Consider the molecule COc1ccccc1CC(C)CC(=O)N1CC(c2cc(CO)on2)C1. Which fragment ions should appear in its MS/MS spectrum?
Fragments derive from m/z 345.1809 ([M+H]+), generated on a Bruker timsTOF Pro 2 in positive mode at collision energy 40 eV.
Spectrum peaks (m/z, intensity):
major [>30%]: [155.0825 126.0557 121.0655]
moderate [5-30%]: [191.1073 173.0969 158.0734 149.0970 91.0548]
Ion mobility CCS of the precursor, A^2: 186.7
